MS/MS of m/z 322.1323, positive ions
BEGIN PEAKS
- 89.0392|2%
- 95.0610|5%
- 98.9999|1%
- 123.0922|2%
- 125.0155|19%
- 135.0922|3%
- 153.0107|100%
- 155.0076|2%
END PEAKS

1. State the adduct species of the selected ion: [M+H]+
2. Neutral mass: 321.1244
3. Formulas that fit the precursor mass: C8H22Cl2FN7O (+1.0 ppm), C16H20ClN3O2 (+1.9 ppm), C13H24ClN3O2S (-8.6 ppm), C11H18ClF2N7 (-9.4 ppm), C8H21F2N5O4S (-10.0 ppm); 45 CHNOPSFCl formulas within 10 ppm
4. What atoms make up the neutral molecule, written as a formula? C16H20ClN3O2
5. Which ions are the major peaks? 153.0107 C8H6ClO+, 125.0155 C7H6Cl+, 95.0610 C5H7N2+
6. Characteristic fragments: 125.0155 = chlorobenzyl
7. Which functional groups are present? amide, alcohol, benzene ring, pyrazole, aryl chloride
8. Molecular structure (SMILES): Cc1ccc(C(=O)NCC(CO)Cc2cnn(C)c2)c(Cl)c1
9. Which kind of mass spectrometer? Bruker timsTOF Pro 2
10. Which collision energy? 40 eV
11. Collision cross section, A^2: 178.2
